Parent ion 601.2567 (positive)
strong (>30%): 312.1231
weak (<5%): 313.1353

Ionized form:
[2M+Na]+
Which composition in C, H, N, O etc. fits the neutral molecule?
C14H16FN5O
Fragment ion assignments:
312.1231 C14H16FN5NaO+
MS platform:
Bruker timsTOF Pro 2
CE:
20 eV
CCS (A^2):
236.8
